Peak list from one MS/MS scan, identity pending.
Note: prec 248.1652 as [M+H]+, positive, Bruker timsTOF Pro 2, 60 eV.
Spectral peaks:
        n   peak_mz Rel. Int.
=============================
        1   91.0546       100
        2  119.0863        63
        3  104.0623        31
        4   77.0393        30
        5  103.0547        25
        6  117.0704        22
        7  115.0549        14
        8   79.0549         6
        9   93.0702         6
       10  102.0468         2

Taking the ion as [M+H]+, the neutral mass is 248.1652 - 1.0073 = 247.1579 Da.
Candidates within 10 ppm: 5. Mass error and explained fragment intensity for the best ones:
C8H21N7S 0.0 ppm, 4%
C12H22FNO3 -1.8 ppm, 0%
C15H21NO2 +2.8 ppm, 100%
C10H22ClN5 +6.3 ppm, 0%
C8H18FN7O +9.1 ppm, 48%
The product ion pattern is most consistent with C15H21NO2 (mass error +2.8 ppm, RDBE 6).
Fragment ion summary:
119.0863 C9H11+, loss of C6H11NO2
104.0623 C8H8+, loss of C7H14NO2
103.0547 C8H7+, loss of C7H15NO2
91.0546 C7H7+, loss of C8H15NO2; benzyl/tropylium
77.0393 C6H5+, loss of C9H17NO2; phenyl
Annotated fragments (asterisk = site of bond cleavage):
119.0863 *Cc1ccc(C)c(C)c1
104.0623 *c1ccc(C)c(C)c1
103.0547 *c1ccc(C)c(C)c1
So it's Cc1ccc(CN2CCC(C(=O)O)CC2)cc1C, which fits C15H21NO2.
